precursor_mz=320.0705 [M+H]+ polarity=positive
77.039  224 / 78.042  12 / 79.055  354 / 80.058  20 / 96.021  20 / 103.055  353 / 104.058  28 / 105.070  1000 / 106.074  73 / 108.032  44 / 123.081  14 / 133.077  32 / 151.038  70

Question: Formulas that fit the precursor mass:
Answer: C14H13N3O4S (+1.7 ppm), C10H13N3O9 (-6.1 ppm), C7H16ClFN5O4P (+6.2 ppm), C20H8F3N (+7.3 ppm); 70 CHNOPSFCl formulas within 10 ppm
Question: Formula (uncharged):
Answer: C14H13N3O4S
Question: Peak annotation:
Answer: 108.032 C5H4N2O+; 105.070 C8H9+; 103.055 C8H7+; 79.055 C6H7+; 77.039 C6H5+
Question: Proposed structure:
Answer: CCc1cccc(S(=O)(=O)Nc2nnc(-c3ccco3)o2)c1
Question: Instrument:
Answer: Bruker timsTOF Pro 2
Question: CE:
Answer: 40 eV
Question: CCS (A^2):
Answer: 172.6
